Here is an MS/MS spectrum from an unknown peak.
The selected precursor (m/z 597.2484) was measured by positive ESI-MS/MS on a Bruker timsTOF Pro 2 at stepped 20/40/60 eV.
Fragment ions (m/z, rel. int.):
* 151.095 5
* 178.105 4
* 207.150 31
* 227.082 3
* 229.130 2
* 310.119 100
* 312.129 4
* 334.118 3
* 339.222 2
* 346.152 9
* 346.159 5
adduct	[2M+Na]+
neutral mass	287.1304
precursor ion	C24H42N6NaO6S2+
fragments	207.150 C12H19N2O+
formula	C12H21N3O3S
rdbe	4
groups	amide, sulfonamide
smiles	CCn1c(C)cc(C(=O)NCC(C)S(N)(=O)=O)c1C
name	1-ethyl-2,5-dimethyl-N-(2-sulfamoylpropyl)-1H-pyrrole-3-carboxamide
